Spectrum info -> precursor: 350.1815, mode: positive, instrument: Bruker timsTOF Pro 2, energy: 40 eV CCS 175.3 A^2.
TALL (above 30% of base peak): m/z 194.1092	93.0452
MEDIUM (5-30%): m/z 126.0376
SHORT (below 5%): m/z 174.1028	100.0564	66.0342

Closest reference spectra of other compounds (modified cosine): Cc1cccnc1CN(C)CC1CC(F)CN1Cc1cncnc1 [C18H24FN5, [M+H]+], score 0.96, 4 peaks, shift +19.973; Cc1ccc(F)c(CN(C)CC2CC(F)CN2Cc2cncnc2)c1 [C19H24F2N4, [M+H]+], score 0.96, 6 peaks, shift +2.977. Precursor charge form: [M+H]+. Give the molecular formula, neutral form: C17H24FN5S. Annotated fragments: 194.1092 C10H13FN3+; 126.0376 C6H8NS+; 93.0452 C5H5N2+. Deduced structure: CCc1nc(CN(C)CC2CC(F)CN2Cc2cncnc2)cs1.
